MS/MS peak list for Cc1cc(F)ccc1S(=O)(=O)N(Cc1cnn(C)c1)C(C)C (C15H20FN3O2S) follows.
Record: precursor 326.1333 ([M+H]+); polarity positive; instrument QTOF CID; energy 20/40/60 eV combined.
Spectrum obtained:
strong (>30%): 95.0611 138.1035 326.1343 [C15H21FN3O2S+]
medium (5-30%): 109.0455 [C7H6F+] 173.0077 [C7H6FO2S+] 202.0343 [C8H9FNO2S+] 244.0811 [C11H15FNO2S+]
